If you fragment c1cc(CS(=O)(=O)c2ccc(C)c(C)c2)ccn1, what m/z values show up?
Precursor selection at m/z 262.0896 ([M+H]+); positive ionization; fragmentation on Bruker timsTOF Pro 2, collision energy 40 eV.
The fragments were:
strong (>30%): 93.0576 [C6H7N+]
medium (5-30%): 92.0499 [C6H6N+]
weak (<5%): 108.0444 80.0497 [C5H6N+] 67.0419
